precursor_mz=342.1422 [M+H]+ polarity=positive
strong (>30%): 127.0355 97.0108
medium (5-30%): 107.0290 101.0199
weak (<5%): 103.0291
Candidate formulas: C10H20FN5O7 (+0.7 ppm), C19H17F2N3O (+2.8 ppm), C10H23N5O6S (-5.8 ppm); 54 CHNOPSFCl formulas within 10 ppm. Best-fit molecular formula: C19H17F2N3O. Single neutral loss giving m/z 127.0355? C12H13N3O. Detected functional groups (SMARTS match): amide, nitrile, benzene ring, pyridine, aryl fluoride. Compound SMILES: c1cc(C#N)cnc1C(=O)N(Cc1cc(F)ccc1F)C1CCCC1. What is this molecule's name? 5-cyano-N-cyclopentyl-N-[(2,5-difluorophenyl)methyl]pyridine-2-carboxamide. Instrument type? Bruker timsTOF Pro 2. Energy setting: 60 eV. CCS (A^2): 176.5.
